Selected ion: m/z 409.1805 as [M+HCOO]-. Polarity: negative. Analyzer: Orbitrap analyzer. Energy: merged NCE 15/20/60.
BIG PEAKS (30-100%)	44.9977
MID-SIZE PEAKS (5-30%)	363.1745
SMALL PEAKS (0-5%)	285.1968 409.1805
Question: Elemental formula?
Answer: C19H28N2O3S
